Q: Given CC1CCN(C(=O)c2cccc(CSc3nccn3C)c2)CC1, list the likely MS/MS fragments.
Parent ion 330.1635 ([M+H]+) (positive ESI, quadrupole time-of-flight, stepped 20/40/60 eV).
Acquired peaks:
strong (>30%): 330.164 [C18H24N3OS+] 119.050 [C8H7O+] 91.054 [C7H7+]
medium (5-30%): 231.059 [C12H11N2OS+] 216.139 [C14H18NO+] 149.006 [C8H5OS+] 118.042 90.046 [C7H6+]
weak (<5%): 217.145 [C14H19NO+] 203.065 [C11H11N2S+] 121.011 [C7H5S+] 65.039 [C5H5+]
CCS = 176.8
